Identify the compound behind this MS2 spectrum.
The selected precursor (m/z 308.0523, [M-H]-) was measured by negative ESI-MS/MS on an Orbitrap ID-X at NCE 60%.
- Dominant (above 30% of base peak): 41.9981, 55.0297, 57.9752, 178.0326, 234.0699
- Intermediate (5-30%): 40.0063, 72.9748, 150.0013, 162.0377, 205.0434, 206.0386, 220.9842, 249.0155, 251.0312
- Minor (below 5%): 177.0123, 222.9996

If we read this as [M-H]-, the neutral should be 308.0523 + 1.0073 = 309.0596 Da.
32 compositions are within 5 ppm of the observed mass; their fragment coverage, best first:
C6H18ClFN5O2PS +1.4 ppm, 100%
C13H15N3O2S2 -3.2 ppm, 100%
C10H13F2N3O4S +0.3 ppm, 94%
C7H14F3N3O5S -3.4 ppm, 94%
Rather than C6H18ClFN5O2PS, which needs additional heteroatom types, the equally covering C13H15N3O2S2 is selected (-3.2 ppm, RDBE 8).
Breaking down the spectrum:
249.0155 C11H9N2OS2-, loss of C2H5NO
220.9842 C9H5N2OS2-, loss of C4H9NO
205.0434 C10H9N2OS-, loss of C3H5NOS
57.9752 CNS-, loss of C12H14N2O2S
41.9981 CNO-, loss of C12H14N2OS2; cyanate
For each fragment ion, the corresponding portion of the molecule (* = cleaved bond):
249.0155 *CSc1nc2sc3c(c2c(=O)[nH]1)CCCC3
205.0434 *c1nc2sc3c(c2c(=O)[nH]1)CCCC3
This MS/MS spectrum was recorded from CNC(=O)CSc1nc2sc3c(c2c(=O)[nH]1)CCCC3, which has the formula C13H15N3O2S2.
